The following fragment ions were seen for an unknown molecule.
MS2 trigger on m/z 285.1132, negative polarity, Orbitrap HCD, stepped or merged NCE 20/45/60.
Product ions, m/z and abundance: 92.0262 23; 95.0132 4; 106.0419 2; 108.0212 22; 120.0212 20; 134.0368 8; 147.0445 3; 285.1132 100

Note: [M-H]- assumed; M = 285.1132 + 1.0073 = 286.1205 Da.
Only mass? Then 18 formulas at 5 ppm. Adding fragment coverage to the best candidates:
C17H18O4 -0.1 ppm, 100%
C10H18N6O2S -2.5 ppm, 100%
C12H19ClN4O2 +2.9 ppm, 100%
C14H19FO5 -4.1 ppm, 100%
Equal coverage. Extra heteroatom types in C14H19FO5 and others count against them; C17H18O4 stands (-0.1 ppm, RDBE 9).
Assigned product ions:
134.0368 C8H6O2-, loss of C9H11O2
120.0212 C7H4O2-, loss of C10H13O2
92.0262 C6H4O-, loss of C11H13O3
Assign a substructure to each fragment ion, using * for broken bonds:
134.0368 *CC(=O)c1ccc(O)cc1
120.0212 *C(=O)c1ccc(O)cc1
92.0262 *c1ccc(O)cc1
How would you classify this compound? Linear 1,3-diarylpropanoids
Assigned: Cochinchinenin A / C17H18O4 / c1(C(=O)CCc2c(OC)cccc2OC)ccc(O)cc1
